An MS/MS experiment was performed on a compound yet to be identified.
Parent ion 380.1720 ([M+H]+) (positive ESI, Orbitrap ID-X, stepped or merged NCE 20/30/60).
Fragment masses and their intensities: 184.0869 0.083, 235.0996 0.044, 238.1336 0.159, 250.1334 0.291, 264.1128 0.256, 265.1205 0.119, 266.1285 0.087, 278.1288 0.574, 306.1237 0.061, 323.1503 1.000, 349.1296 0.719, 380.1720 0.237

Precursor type [M+H]+; M(neutral) = 380.1720 - 1.0073 = 379.1647 Da.
The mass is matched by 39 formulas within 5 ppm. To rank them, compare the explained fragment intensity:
C20H21N5O3 +0.7 ppm, 100%
C12H25N7O5S +2.5 ppm, 98%
C12H22F5N5O3 +1.2 ppm, 96%
C11H23FN9O3P +0.5 ppm, 94%
C13H26F4N3O3P -0.2 ppm, 85%
Best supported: C20H21N5O3, mass error +0.7 ppm, RDBE 13.
Interpretation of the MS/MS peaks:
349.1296 C19H17N4O3+, loss of methylamine (CH5N)
323.1503 C18H19N4O2+, loss of C2H3NO
278.1288 C17H16N3O+, loss of C3H6N2O2
264.1128 C16H14N3O+, loss of C4H8N2O2
250.1334 C16H16N3+, loss of C4H6N2O3
Which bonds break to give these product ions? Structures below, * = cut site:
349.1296 *C(=O)NC(=O)Cn1c2c(c(=O)n3nc(-c4cccc(C)c4)cc13)CCC2
323.1503 *NC(=O)Cn1c2c(c(=O)n3nc(-c4cccc(C)c4)cc13)CCC2
278.1288 *Cn1c2c(c(=O)n3nc(-c4cccc(C)c4)cc13)CCC2
264.1128 *n1c2c(c(=O)n3nc(-c4cccc(C)c4)cc13)CCC2
Taken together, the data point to CNC(=O)NC(=O)Cn1c2c(c(=O)n3nc(-c4cccc(C)c4)cc13)CCC2 (C20H21N5O3).
Isomeric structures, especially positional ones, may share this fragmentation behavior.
